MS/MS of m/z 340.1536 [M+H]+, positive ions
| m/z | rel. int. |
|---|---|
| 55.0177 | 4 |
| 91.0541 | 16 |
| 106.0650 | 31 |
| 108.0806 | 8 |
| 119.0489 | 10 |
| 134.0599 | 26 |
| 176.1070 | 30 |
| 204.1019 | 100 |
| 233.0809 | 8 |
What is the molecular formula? C20H21NO4. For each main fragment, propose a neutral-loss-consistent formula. 233.0809 C13H13O4+; 204.1019 C12H14NO2+; 176.1070 C11H14NO+; 134.0599 C8H8NO+; 119.0489 C8H7O+; 108.0806 C7H10N+; 106.0650 C7H8N+; 91.0541 C7H7+. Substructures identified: ester; amide; ketone; benzene ring. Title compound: 2-Oxo-2-phenylethyl 5-oxo-5-(4-toluidino)pentanoate. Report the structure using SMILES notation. Cc1ccc(NC(=O)CCCC(=O)OCC(=O)c2ccccc2)cc1. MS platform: Orbitrap ID-X. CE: stepped or merged NCE 15/20/60.
